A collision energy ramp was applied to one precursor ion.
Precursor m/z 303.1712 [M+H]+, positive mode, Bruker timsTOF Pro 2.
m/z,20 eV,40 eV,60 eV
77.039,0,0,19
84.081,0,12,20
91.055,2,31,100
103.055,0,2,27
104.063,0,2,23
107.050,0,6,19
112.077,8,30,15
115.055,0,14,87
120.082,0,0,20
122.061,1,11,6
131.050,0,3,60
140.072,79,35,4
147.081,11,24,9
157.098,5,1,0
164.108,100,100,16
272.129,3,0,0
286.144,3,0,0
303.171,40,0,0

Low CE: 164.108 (C10H14NO+) most intense. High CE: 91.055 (C7H7+) most intense.
FRAGMENTS	164.108 C10H14NO+, 147.081 C10H11O+, 140.072 C7H10NO2+, 131.050 C9H7O+, 122.061 C7H8NO+, 120.082 C8H10N+, 115.055 C9H7+, 112.077 C6H10NO+
FORMULA	C17H22N2O3
SMILES	COc1cccc(C2(NC(=O)C3CCN(C)C(=O)C3)CC2)c1
